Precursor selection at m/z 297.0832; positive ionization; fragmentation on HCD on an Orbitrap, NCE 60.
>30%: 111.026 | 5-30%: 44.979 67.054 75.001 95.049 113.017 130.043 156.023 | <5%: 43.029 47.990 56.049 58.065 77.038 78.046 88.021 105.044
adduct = [M+H]+
neutral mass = 296.0766
precursor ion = C12H17N4OS2+
fragments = 156.023 C5H6N3OS+, 130.043 C4H8N3S+, 113.017 C4H5N2S+, 111.026 C6H7S+
formula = C12H16N4OS2
rdbe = 7
groups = urea; thiophene
smiles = CCc1nnc(NC(=O)N(C)C(C)c2cccs2)s1
